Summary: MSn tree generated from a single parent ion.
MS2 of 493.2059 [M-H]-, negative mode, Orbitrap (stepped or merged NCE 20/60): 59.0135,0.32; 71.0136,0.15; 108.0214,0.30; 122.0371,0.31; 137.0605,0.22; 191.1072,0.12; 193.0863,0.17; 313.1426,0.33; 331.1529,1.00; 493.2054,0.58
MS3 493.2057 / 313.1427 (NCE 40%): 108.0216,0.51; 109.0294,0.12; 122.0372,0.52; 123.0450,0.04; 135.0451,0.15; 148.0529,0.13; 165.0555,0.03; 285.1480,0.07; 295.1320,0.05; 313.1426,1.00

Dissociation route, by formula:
C25H33O10-, minus C6H12O6 gives C19H21O4-
Give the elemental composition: C25H34O10
Compound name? Rubranoside A
Compound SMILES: c1cc(O)c(O)cc1CCC(CCCCc1ccc(O)c(O)c1)OC1OC(CO)C(O)C(O)C1O
Taxa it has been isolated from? Alnus hirsuta, Alnus firma, Alnus rubra, Alnus japonica
